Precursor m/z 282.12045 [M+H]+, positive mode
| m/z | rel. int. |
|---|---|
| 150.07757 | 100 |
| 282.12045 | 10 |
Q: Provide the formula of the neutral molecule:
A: C11H15N5O4
Q: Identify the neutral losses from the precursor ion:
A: C5H8O4 (an anhydropentose) to 150.07757
Q: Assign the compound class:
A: Nucleosides, nucleotides, and analogues > Purine nucleosides
Q: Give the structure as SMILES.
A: CNc1ncnc2c1ncn2C1OC(CO)C(O)C1O
Q: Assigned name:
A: N6-Methyladenosine
Q: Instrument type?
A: Orbitrap ID-X
Q: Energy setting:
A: NCE 20
